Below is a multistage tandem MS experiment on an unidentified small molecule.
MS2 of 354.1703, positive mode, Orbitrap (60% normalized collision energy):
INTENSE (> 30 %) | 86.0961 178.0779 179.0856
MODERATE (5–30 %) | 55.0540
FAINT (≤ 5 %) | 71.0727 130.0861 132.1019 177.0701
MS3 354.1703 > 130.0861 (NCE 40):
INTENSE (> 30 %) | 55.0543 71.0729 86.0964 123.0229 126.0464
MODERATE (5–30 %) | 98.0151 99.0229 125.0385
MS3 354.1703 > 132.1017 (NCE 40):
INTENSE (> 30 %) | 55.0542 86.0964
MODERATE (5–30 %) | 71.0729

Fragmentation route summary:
C21H24NO4+ -(C15H12O2)-> C6H12NO2+
C21H24NO4+ -(C15H10O2)-> C6H14NO2+
- Ionized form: [M+H]+
- Best-fit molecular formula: C21H23NO4
- Which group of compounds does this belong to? Benzenoids / Fluorenes
- What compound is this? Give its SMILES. CC(C)C(C(=O)O)N(C)C(=O)OCC1c2ccccc2-c2ccccc21
- Known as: Fmoc-N-Me-Val-OH
